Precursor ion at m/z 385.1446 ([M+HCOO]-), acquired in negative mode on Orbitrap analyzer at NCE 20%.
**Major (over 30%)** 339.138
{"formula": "C16H24N2O4S", "fragments": "339.138 C16H23N2O4S-", "smiles": "CC(C)(C)C(=O)Nc1ccc(S(=O)(=O)NCC2CCCO2)cc1"}
